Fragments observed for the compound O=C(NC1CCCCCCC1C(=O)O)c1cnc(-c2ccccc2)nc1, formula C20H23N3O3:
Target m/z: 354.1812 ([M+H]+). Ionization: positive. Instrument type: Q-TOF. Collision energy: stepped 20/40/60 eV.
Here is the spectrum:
  (104.050 : 6)
  (128.050 : 3)
  (155.061 : 7)
  (156.068 : 4)
  (157.076 : 4)
  (183.056 : 29)
  (185.072 : 7)
  (200.082 : 12)
  (226.062 : 9)
  (354.182 : 100)
CCS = 194.5
